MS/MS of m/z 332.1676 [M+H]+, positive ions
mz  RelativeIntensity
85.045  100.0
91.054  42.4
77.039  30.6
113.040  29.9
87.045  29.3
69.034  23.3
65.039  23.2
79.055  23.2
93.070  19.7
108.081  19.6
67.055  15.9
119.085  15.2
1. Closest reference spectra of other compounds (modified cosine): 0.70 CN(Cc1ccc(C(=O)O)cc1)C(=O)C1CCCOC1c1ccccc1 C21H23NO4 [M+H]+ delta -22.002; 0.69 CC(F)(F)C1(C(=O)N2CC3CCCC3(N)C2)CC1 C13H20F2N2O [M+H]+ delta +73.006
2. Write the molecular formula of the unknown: C16H23F2NO4
3. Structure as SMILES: CC(F)(F)C1(C(=O)N2CCC(C3CCC(C(=O)O)O3)CC2)CC1
4. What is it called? (2R,5S)-5-{1-[1-(1,1-difluoroethyl)cyclopropanecarbonyl]piperidin-4-yl}oxolane-2-carboxylic acid
5. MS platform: Bruker timsTOF Pro 2
6. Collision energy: 60 eV
7. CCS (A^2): 169.5
